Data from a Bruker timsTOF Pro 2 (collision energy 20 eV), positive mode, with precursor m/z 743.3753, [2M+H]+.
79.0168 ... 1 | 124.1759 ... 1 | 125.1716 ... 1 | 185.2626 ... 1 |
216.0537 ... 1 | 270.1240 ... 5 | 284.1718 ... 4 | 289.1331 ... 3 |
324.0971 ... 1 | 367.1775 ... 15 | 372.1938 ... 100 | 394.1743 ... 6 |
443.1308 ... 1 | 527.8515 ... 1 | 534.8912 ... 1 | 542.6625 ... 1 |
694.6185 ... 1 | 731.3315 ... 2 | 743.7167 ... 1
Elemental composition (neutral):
C20H25N3O4
In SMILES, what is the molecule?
Cc1noc(C)c1CC(=O)Nc1ccc2c(c1)N(C(=O)C(C)(C)C)CCO2
Proper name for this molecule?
2-(3,5-dimethyl-1,2-oxazol-4-yl)-N-[4-(2,2-dimethylpropanoyl)-3,4-dihydro-2H-1,4-benzoxazin-6-yl]acetamide
